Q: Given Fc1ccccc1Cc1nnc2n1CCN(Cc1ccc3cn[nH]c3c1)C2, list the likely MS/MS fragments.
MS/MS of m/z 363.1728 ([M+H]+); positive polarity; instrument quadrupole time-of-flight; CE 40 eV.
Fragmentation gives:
109.0460,3 <C7H6F+>;
131.0614,100 <C8H7N2+>;
190.0786,17 <C10H9FN3+>;
204.0941,12 <C11H11FN3+>;
205.1005,7;
231.1051,31 <C12H12FN4+>;
233.1207,40 <C12H14FN4+>;
363.1738,38 <C20H20FN6+>
Collision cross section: 190.0
